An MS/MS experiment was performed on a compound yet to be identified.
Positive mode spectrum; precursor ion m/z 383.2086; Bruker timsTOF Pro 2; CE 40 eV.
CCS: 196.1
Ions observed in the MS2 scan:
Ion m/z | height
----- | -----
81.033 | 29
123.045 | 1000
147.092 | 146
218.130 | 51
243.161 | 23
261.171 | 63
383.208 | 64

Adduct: [M+H]+
Precursor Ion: C21H27N4O3+
Formula: C21H26N4O3
Groups: amide, aniline nitrogen, pyridine, piperazine, pyrrolidine, furan
Smiles: Cc1cc(C(=O)N2CCN(C(=O)c3cc(N4CCCC4)ccn3)CC2)c(C)o1
Name: 1-(2,5-dimethylfuran-3-carbonyl)-4-[4-(pyrrolidin-1-yl)pyridine-2-carbonyl]piperazine
